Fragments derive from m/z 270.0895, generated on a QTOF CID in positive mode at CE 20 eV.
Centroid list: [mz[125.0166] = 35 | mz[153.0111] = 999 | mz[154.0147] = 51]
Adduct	[M+H]+
Neutral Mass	269.0819
Precursor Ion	C13H17ClNO3+
Fragments	153.0111 C8H6ClO+, 125.0166 C7H6Cl+
Diagnostic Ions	125.0166 = chlorobenzyl
Formula	C13H16ClNO3
Rdbe	6
Groups	carboxylic acid; amide; benzene ring; aryl chloride
Smiles	CCCN(CC(=O)O)C(=O)c1ccc(Cl)c(C)c1
